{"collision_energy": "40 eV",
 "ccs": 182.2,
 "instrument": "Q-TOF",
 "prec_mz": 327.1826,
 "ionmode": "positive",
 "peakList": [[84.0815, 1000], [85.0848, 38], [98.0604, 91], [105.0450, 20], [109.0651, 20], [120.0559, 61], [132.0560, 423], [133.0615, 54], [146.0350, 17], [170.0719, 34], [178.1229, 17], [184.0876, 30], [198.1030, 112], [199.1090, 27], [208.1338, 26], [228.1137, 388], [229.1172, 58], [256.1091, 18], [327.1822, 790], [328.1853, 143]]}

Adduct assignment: [M+H]+. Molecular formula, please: C18H22N4O2. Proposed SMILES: N#Cc1cnccc1N1CC2COCCC2(C(=O)N2CCCC2)C1.
